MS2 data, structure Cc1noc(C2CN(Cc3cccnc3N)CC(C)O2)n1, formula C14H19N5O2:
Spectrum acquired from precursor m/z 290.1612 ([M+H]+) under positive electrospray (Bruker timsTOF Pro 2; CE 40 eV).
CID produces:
# high [over 30%]
107.061, 80.050
CCS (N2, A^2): 172.6
